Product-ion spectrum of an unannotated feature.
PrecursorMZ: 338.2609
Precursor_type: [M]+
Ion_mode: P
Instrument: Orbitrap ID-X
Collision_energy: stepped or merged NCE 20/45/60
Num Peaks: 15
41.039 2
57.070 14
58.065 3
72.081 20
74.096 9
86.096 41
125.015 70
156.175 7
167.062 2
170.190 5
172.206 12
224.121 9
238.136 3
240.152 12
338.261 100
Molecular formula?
C21H37ClN+
What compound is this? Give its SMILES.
CCCCCCC[N+](CC)(CC)CCCCc1ccc(Cl)cc1
Exam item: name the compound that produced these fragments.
Clofilium
